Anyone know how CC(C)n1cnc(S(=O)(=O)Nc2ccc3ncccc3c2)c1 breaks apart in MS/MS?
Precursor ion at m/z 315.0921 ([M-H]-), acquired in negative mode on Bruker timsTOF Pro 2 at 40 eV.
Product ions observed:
Ion m/z,RelativeIntensity,ion
207.0684,100,
108.0704,94,C6H8N2-
109.0779,75,C6H9N2-
124.0642,61,
142.0539,52,C9H6N2-
315.0910,44,C15H15N4O2S-
109.0406,13,
208.0769,12,
65.0148,8,C3HN2-
129.9848,5,C3H2N2O2S-
141.0445,5,
93.0479,4,
CCS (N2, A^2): 176.6
